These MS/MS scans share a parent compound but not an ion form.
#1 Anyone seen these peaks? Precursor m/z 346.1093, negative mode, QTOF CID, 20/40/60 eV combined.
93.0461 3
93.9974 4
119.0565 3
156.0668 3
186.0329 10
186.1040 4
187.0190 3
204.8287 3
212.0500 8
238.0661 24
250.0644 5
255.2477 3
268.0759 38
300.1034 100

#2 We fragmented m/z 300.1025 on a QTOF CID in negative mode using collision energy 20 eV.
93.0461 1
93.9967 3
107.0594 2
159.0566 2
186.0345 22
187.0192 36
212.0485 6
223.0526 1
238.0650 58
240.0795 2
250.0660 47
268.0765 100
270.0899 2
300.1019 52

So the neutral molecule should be 301.1111 from 346.1093 as [M+HCOO]-; 301.1098 from 300.1025 as [M-H]-.
- Provide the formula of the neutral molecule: C12H19N3O4S
- Which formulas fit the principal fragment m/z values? from the [M-H]- precursor, 268.0765 C11H14N3O3S-; 250.0660 C11H12N3O2S-; 238.0650 C10H12N3O2S-; 212.0485 C8H10N3O2S-; 186.0345 C6H8N3O2S-
- Propose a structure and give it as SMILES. CNS(=O)(=O)c1ccc(N2CC(OC)CC2CO)nc1
- Identity: 6-[(2S,4R)-2-(hydroxymethyl)-4-methoxypyrrolidin-1-yl]-N-methylpyridine-3-sulfonamide
